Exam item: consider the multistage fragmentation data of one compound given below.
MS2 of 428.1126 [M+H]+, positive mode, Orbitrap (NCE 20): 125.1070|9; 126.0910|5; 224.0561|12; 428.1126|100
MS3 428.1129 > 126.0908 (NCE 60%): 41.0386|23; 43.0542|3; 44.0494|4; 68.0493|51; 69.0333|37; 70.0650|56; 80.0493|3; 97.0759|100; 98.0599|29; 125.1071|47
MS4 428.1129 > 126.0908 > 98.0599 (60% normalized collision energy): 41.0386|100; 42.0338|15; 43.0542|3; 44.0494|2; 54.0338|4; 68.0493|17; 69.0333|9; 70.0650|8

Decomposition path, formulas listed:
C18H26N3O3S3+ -(C11H14N2O2S3)-> C7H12NO+ -(C2H4)-> C5H8NO+
Formula	C18H25N3O3S3
Smiles	CC(C)(C)c1csc(-c2csc(S(=O)(=O)NCCCN3CCCC3=O)c2)n1
